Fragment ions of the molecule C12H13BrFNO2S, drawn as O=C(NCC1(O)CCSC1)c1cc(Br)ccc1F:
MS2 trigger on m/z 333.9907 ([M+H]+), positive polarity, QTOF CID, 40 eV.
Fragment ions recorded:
99.027 = 100
100.025 = 3
200.929 = 4
200.934 = 9
202.938 = 6
